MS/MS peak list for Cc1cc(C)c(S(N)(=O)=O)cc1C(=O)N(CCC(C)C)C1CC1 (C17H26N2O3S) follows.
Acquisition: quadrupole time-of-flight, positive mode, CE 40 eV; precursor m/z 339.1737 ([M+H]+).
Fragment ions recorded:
Intense (above 30% of base peak) at m/z 212.0379 [C9H10NO3S+] 195.0115 [C9H7O3S+] 167.0166 [C8H7O2S+] 166.0087 [C8H6O2S+] 149.0062 [C8H5OS+].
Moderate (5-30%) at m/z 139.0210 [C7H7OS+] 131.0502 [C9H7O+] 119.0493 [C8H7O+] 103.0546 [C8H7+].
Faint (below 5%) at m/z 138.0139 [C7H6OS+] 91.0549 [C7H7+] 77.0390 [C6H5+].
